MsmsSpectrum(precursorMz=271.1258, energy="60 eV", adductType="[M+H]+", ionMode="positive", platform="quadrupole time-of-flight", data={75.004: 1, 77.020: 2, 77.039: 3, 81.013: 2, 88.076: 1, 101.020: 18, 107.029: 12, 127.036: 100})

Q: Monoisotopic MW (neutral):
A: 270.1180
Q: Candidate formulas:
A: C14H20FO2P (+0.1 ppm), C13H16F2N2O2 (+2.0 ppm), C11H21F2O3P (-4.1 ppm), C9H23N2O3PS (+6.8 ppm), C6H13F3N8O (+7.7 ppm); 20 CHNOPSFCl formulas within 10 ppm
Q: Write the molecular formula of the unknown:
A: C13H16F2N2O2
Q: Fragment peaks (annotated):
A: 127.036 C7H5F2+; 107.029 C7H4F+; 77.039 C6H5+
Q: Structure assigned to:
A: 2-{[(2,4-difluorophenyl)methyl]amino}-1-(morpholin-4-yl)ethan-1-one
Q: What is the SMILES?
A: O=C(CNCc1ccc(F)cc1F)N1CCOCC1
